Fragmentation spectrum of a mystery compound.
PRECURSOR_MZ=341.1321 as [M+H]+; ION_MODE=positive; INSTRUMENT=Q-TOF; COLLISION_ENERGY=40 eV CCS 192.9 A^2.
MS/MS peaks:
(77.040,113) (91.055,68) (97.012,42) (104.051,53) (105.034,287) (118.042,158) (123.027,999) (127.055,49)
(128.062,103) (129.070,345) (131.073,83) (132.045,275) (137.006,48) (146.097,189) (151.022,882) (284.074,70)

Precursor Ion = C19H21N2O2S+
Fragments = 151.022 C8H7OS+, 123.027 C7H7S+, 105.034 C7H5O+
Diagnostic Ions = 105.034 = benzoyl, 91.055 = benzyl/tropylium, 77.040 = phenyl
Formula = C19H20N2O2S
Groups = amide, benzene ring, thiophene
Name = 3-cyclopropyl-N-{[4-(cyclopropylcarbamoyl)phenyl]methyl}thiophene-2-carboxamide
Smiles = O=C(NC1CC1)c1ccc(CNC(=O)c2sccc2C2CC2)cc1
